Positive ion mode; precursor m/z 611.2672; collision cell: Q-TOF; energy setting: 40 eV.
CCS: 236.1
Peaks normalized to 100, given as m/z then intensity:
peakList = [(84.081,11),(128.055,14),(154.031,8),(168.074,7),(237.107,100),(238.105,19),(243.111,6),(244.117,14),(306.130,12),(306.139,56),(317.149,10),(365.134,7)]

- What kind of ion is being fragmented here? [2M+H]+
- State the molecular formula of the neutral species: C14H19N5OS
- Structure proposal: c1ncn(C2CCCN(C(=O)c3csc(C(C)C)n3)C2)n1
